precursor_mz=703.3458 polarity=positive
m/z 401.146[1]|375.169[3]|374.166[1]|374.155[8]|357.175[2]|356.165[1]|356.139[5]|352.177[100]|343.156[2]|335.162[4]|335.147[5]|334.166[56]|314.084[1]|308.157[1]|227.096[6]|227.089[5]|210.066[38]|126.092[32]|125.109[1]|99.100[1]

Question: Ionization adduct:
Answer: [2M+H]+
Question: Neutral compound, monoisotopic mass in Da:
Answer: 351.1695
Question: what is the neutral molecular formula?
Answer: C19H21N5O2
Question: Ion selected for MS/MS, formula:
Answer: C38H43N10O4+
Question: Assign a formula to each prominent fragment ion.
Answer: 352.177 C19H22N5O2+, 334.166 C19H20N5O+, 210.066 C12H8N3O+, 126.092 C7H12NO+
Question: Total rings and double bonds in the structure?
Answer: 12
Question: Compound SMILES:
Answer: Cc1cc(C(=O)NC2CCC(=O)NC2(C)C)nn1-c1cccc(C#N)c1
Question: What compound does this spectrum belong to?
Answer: 1-(3-cyanophenyl)-N-(2,2-dimethyl-6-oxopiperidin-3-yl)-5-methyl-1H-pyrazole-3-carboxamide
Question: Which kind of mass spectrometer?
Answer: Bruker timsTOF Pro 2
Question: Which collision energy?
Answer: stepped 20/40/60 eV
Question: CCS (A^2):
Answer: 261.1
